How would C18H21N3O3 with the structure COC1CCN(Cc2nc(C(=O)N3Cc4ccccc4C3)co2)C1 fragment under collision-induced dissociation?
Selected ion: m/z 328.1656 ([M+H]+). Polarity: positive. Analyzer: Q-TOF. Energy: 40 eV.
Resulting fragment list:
BIG PEAKS: m/z 114.0919 [C6H12NO+]
MID-SIZE PEAKS: m/z 82.0659 [C5H8N+] 86.0608 [C4H8NO+]
SMALL PEAKS: m/z 84.0816 [C5H10N+]
CCS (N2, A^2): 182.2
